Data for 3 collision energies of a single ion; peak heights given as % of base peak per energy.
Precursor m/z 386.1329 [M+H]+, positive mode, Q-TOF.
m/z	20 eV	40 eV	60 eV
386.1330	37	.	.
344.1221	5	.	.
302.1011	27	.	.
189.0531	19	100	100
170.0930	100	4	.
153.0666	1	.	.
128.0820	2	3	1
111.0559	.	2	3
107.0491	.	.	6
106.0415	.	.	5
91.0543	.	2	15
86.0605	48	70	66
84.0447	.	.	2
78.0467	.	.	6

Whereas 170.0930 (C7H12N3O2+) is the most intense fragment under gentle conditions, 189.0531 (C9H8F3O+) prevails under harsh ones.
{"fragments": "302.1011 C14H15F3NO3+, 189.0531 C9H8F3O+, 170.0930 C7H12N3O2+, 91.0543 C7H7+, 86.0605 C4H8NO+", "formula": "C17H18F3N3O4", "smiles": "Cc1nc(C2COCCN2C(=O)Cc2cccc(OCC(F)(F)F)c2)no1"}
